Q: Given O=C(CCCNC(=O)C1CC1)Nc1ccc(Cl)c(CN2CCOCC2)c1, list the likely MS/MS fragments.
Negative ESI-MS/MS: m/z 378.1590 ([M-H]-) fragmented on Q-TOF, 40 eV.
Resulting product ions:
    124.077(143) [C7H10NO-]
    152.072(64) [C8H10NO2-]
    161.072(48) [C9H9N2O-]
    225.081(999) [C11H14ClN2O-]
Collision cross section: 208.0
